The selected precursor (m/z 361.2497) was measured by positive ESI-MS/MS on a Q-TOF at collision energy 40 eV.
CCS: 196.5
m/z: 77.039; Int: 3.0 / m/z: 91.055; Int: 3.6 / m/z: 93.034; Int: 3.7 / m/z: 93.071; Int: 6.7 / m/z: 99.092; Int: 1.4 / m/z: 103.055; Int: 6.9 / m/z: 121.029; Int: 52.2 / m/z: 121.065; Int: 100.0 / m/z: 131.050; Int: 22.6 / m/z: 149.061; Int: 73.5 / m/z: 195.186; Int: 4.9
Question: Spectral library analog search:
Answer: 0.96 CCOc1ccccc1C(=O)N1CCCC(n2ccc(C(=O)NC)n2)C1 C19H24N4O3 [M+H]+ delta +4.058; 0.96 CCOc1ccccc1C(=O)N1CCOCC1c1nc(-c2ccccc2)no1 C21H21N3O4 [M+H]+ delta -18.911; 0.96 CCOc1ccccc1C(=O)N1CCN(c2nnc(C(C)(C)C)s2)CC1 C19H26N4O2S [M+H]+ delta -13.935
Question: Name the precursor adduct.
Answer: [M+H]+
Question: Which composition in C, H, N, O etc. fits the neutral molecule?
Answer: C21H32N2O3
Question: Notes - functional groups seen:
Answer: amide; alcohol; tertiary amine; benzene ring; piperazine
Question: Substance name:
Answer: 1-cyclopentyl-3-[4-(2-ethoxybenzoyl)piperazin-1-yl]propan-2-ol
Question: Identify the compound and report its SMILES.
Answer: CCOc1ccccc1C(=O)N1CCN(CC(O)CC2CCCC2)CC1
